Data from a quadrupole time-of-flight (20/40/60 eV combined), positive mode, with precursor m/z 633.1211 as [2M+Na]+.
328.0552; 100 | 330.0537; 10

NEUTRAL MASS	305.0657
FORMULA	C14H15N3OS2
